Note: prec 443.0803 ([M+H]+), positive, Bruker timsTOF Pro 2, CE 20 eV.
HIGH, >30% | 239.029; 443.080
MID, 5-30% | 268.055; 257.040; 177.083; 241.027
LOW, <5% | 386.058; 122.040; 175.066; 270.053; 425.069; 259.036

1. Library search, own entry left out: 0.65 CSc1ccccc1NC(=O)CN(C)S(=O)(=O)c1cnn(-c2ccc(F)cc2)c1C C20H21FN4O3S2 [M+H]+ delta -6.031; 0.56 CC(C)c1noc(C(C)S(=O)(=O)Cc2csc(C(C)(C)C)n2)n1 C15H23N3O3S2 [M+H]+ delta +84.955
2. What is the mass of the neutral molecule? 442.0723
3. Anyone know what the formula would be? C18H14F4N4O3S
4. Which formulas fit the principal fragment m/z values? 268.055 C11H11FN3O2S+; 177.083 C10H10FN2+
5. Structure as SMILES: Cc1c(S(=O)(=O)NCC(=O)Nc2ccc(F)c(F)c2F)cnn1-c1ccc(F)cc1
